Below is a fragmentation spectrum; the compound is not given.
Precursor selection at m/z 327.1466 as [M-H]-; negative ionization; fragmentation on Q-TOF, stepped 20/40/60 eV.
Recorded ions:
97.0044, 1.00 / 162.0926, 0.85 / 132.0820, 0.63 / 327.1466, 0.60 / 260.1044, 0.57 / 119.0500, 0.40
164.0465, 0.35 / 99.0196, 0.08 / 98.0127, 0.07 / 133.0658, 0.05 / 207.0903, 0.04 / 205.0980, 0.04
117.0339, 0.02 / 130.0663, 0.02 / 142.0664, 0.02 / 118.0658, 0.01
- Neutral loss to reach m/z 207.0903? C8H8O
- Which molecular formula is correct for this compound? C17H20N4O3
- Compound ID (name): N-[(3-cyclopropyl-1,2,4-oxadiazol-5-yl)methyl]-2-phenylmorpholine-4-carboxamide
- What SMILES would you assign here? O=C(NCc1nc(C2CC2)no1)N1CCOC(c2ccccc2)C1
